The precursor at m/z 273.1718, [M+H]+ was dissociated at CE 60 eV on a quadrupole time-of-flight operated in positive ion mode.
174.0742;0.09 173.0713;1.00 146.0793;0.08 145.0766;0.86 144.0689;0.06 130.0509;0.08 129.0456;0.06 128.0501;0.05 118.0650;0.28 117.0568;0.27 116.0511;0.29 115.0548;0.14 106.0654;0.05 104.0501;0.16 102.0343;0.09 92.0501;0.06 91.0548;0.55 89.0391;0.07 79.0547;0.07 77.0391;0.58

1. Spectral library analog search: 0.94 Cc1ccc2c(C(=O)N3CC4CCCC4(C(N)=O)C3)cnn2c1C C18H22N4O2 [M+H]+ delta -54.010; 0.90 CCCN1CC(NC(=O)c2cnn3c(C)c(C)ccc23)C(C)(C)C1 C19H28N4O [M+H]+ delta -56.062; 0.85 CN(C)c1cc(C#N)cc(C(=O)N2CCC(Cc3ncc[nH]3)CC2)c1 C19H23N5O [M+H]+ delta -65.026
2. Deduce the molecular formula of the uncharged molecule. C15H20N4O
3. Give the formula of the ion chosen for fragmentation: C15H21N4O+
4. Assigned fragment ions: 173.0713 C10H9N2O+; 145.0766 C9H9N2+; 144.0689 C9H8N2+; 129.0456 C8H5N2+; 116.0511 C8H6N+
5. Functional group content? amide, primary amine, pyridine, piperidine, pyrazole
6. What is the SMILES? N1(C(=O)c2cnn3c(C)c(C)ccc23)CCCC(N)C1
